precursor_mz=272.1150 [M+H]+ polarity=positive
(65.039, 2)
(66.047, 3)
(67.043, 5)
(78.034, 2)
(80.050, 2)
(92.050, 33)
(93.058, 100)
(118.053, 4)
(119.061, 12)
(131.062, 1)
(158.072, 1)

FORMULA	C13H13N5O2
FRAGMENTS	93.058 C6H7N+, 92.050 C6H6N+
RDBE	10
SMILES	Cn1c(=O)c2c(ncn2Cc2ccncc2)n(C)c1=O
NAME	1,3-dimethyl-7-[(pyridin-4-yl)methyl]-2,3,6,7-tetrahydro-1H-purine-2,6-dione
INSTRUMENT	Bruker timsTOF Pro 2
COLLISION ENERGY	60 eV
CCS	167.2
